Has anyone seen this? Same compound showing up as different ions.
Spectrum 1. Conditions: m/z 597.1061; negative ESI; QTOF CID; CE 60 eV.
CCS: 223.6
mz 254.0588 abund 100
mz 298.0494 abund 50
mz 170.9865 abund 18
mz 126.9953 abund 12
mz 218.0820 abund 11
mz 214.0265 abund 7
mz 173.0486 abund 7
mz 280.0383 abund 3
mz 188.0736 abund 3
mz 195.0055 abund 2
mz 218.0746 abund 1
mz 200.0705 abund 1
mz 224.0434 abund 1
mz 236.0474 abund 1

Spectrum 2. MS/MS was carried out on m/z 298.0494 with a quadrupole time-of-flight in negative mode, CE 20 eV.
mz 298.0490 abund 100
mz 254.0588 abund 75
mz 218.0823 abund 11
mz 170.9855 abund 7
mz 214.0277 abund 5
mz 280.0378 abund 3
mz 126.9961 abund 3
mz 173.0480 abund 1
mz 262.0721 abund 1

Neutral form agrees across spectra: 299.0567 from 597.1061 as [2M-H]-, 299.0567 from 298.0494 as [M-H]-.
Formula: C13H14ClNO5
Fragments: from the [M-H]- precursor, 280.0378 C13H11ClNO4-, 254.0588 C12H13ClNO3-, 218.0823 C12H12NO3-, 214.0277 C9H9ClNO3-
Smiles: O=C(O)CC1CN(C(=O)c2cc(O)ccc2Cl)CCO1
